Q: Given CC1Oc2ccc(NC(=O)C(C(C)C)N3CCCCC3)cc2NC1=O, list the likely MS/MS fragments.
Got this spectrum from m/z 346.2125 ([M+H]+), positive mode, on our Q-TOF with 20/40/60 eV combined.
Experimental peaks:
84.0811 73 C5H10N+
110.0968 65 C7H12N+
125.1204 40 C8H15N+
140.1440 999 C9H18N+
346.2134 240 C19H28N3O3+
Ion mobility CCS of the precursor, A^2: 193.2
